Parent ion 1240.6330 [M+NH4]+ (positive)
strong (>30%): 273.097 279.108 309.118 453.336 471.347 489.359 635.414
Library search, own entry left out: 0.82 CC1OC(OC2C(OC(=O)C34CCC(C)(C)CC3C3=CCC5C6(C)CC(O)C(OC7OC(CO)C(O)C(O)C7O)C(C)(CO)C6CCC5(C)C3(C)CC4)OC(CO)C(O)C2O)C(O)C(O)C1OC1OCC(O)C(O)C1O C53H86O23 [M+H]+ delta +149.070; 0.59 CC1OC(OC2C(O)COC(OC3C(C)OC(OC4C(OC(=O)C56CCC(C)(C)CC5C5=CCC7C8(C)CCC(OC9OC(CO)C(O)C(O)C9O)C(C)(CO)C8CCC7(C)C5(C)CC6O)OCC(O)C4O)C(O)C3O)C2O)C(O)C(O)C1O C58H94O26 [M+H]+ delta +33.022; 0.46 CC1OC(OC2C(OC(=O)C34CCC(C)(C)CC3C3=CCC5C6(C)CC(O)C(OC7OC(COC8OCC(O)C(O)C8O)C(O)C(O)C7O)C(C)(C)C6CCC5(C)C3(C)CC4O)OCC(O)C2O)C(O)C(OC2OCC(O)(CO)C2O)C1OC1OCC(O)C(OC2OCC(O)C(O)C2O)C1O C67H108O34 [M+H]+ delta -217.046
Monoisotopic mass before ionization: 1222.5982
What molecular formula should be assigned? C58H94O27
What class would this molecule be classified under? Lipids and lipid-like molecules / Prenol lipids
Predicted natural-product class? Terpenoids; Triterpenoids
Best-matching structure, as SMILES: CC1OC(OC2C(OC(=O)C34CCC(C)(C)CC3C3=CCC5C6(C)CC(O)C(OC7OC(CO)C(O)C(O)C7O)C(C)(CO)C6CCC5(C)C3(C)CC4)OC(CO)C(O)C2O)C(O)C(OC2OCC(O)(CO)C2O)C1OC1OCC(O)C(O)C1O
Record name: Polygalasaponin V
Instrument: Orbitrap ID-X
Collision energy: 15% (normalized)
